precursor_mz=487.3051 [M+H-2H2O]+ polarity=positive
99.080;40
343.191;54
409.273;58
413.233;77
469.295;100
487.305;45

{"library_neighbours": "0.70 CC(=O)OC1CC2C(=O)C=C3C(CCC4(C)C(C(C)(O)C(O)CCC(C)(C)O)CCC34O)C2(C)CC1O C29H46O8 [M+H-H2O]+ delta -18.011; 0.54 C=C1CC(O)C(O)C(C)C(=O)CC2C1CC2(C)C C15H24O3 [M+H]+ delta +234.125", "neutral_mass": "522.3193", "formula": "C29H46O8", "fragments": "469.295 C29H41O5+, 413.233 C25H33O5+, 409.273 C27H37O3+, 343.191 C21H27O4+, 99.080 C6H11O+", "class": "Lipids and lipid-like molecules / Steroids and steroid derivatives", "np_class": "Terpenoids > Steroids > Ecdysteroids", "name": "2-O-Acetyl-20-hydroxyecdysone", "smiles": "C1C(OC(C)=O)C(O)CC2C(=O)C=C3C(CCC4(C)C(C(C)(O)C(O)CCC(C)(C)O)CCC34O)C12C", "main_family": "Asteraceae", "instrument": "Orbitrap ID-X", "collision_energy": "NCE 20%"}
